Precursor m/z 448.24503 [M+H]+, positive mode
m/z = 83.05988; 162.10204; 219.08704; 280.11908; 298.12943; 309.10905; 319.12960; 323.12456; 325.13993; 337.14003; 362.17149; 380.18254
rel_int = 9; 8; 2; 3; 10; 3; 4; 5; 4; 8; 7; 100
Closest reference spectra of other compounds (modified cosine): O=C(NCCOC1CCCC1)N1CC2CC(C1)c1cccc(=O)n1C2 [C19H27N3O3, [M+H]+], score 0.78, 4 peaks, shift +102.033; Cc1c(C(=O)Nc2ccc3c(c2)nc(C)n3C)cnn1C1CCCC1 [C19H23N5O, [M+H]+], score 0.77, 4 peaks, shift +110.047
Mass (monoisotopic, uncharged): 447.2383
From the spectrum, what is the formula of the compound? C24H29N7O2
Determine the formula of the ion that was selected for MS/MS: C24H30N7O2+
Annotate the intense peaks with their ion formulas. 380.18254 C19H22N7O2+; 162.10204 C9H12N3+; 83.05988 C4H7N2+
Elucidated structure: c1(C)c(C(C)=O)c(=O)n(C2CCCC2)c2nc(Nc3ccc(N4CCNCC4)cn3)ncc12
Name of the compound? Palbociclib
MS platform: Orbitrap ID-X
CE: NCE 45%
